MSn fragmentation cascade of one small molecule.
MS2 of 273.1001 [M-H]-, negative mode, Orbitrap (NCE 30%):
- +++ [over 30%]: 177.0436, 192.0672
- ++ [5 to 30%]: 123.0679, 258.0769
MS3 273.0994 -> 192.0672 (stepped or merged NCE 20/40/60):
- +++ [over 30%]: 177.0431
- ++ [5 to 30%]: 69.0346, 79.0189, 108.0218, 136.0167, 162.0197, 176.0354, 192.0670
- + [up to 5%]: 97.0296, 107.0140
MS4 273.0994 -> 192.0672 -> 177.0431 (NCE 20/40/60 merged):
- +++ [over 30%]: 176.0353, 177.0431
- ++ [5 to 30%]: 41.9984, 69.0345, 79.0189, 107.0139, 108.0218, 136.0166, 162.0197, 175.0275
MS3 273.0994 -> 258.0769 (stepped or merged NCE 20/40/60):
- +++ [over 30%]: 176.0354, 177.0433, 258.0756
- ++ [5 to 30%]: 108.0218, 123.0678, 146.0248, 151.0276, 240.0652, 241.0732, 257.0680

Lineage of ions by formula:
C13H13N4O3- -(C3H3N3)-> C10H10NO3- -(CH3)-> C9H7NO3-
C13H13N4O3- -(CH3)-> C12H10N4O3-
{"formula": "C13H14N4O3", "smiles": "c1(O)ccc(OC)cc1C(=O)N1CCn2cnnc2C1"}
